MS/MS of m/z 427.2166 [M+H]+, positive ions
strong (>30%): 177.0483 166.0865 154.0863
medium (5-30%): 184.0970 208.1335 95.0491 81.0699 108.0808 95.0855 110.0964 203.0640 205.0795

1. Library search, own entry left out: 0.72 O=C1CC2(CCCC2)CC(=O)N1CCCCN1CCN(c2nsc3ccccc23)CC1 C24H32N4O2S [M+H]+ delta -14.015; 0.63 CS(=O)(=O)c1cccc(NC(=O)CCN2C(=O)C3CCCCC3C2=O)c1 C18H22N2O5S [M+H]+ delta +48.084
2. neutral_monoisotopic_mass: 426.2089
3. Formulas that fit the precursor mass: C23H30N4O2S (+0.9 ppm), C22H32ClFN2O3 (+1.8 ppm), C13H31N8O6P (-2.6 ppm), C16H33ClFN6O2P (+4.2 ppm); 58 CHNOPSFCl formulas within 5 ppm
4. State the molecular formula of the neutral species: C23H30N4O2S
5. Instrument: Orbitrap ID-X
6. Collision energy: 60% (normalized)
